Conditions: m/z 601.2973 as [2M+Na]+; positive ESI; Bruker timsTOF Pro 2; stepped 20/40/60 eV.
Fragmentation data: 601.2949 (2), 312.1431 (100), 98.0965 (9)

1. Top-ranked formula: C14H19N5O2
2. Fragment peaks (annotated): 312.1431 C14H19N5NaO2+; 98.0965 C6H12N+
3. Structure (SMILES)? C1(c2noc(C)n2)CCCCCN1C(=O)Cc1ccn[nH]1
